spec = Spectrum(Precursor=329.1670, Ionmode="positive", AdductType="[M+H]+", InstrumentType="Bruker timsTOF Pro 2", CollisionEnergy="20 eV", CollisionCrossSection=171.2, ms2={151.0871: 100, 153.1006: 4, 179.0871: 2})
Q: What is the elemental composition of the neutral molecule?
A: C19H21FN2O2
Q: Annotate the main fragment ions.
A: 151.0871 C8H11N2O+
Q: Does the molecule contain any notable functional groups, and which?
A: amide; benzene ring; pyridine; aryl fluoride
Q: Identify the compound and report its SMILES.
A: CC(CC(=O)N1CCCc2cc[nH]c(=O)c21)Cc1cccc(F)c1
